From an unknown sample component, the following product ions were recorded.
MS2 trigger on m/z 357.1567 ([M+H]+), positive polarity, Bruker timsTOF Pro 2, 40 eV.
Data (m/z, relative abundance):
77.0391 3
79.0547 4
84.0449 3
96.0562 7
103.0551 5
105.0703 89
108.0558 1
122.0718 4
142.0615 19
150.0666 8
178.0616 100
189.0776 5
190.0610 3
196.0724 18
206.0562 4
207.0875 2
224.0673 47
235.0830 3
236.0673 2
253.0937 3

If [M+H]+ is correct, the neutral compound is 357.1567 - 1.0073 = 356.1494 Da.
Searched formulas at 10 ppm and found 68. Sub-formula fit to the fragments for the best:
C15H21FN4O5 -0.5 ppm, 100%
C11H20N10O2S +0.8 ppm, 100%
C16H25N2O5P -1.9 ppm, 100%
C18H20N4O4 +2.7 ppm, 100%
Result: C18H20N4O4 (+2.7 ppm, RDBE 11). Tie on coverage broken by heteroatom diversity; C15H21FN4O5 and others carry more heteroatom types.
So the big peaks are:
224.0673 C9H10N3O4+, loss of C9H11N
196.0724 C8H10N3O3+, loss of C10H11NO
178.0616 C8H8N3O2+, loss of C10H13NO2
150.0666 C7H8N3O+, loss of C11H13NO3
142.0615 C5H8N3O2+, loss of C13H13NO2
105.0703 C8H9+, loss of C10H12N4O4
96.0562 C4H6N3+, loss of C14H15NO4
Annotated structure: 2-{3-[5-oxo-1-(1-phenylethyl)pyrrolidine-3-amido]-1H-pyrazol-1-yl}acetic acid (C18H20N4O4), C1C(C(=O)Nc2ccn(CC(=O)O)n2)CC(=O)N1C(C)c1ccccc1
